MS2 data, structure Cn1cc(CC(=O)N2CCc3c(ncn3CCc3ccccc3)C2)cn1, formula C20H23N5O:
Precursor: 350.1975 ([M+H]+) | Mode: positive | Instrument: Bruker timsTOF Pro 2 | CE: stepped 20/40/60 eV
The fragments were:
peak_mz  Int.  annotation
77.0396  7  C6H5+
79.0551  8  C6H7+
95.0611  12  C5H7N2+
103.0548  7  C8H7+
105.0705  49  C8H9+
123.0560  2  C6H7N2O+
199.1237  6  C13H15N2+
228.1505  17  C14H18N3+
350.1986  100  C20H24N5O+
Ion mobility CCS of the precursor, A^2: 180.1
